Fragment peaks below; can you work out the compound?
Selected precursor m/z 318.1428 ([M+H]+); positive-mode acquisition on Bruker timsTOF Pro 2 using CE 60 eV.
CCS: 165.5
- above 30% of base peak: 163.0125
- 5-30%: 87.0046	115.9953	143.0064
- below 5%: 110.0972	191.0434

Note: [M+H]+ assumed; M = 318.1428 - 1.0073 = 317.1355 Da.
Within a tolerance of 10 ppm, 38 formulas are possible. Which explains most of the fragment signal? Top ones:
C15H22F2NO2P -0.3 ppm, 100%
C14H18F3N3O2 +1.3 ppm, 100%
C9H16FN9O3 -1.5 ppm, 100%
Fragment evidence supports C14H18F3N3O2 and C9H16FN9O3 equally; accepted formula C14H18F3N3O2 at +1.3 ppm with RDBE 6.
What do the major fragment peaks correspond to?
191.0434 C7H6F3N2O+, loss of C7H13NO
163.0125 C5H2F3N2O+, loss of C9H17NO
Each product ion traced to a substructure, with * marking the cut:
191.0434 *C(=O)c1cn(CC)nc1C(F)(F)F
163.0125 *C(=O)c1cn(*)nc1C(F)(F)F
Spectrum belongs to 4-[(3aR,7aR)-octahydrofuro[3,2-b]pyridine-4-carbonyl]-1-ethyl-3-(trifluoromethyl)-1H-pyrazole (C14H18F3N3O2); structure given as C1CCN(C(=O)c2cn(CC)nc2C(F)(F)F)C2CCOC12.
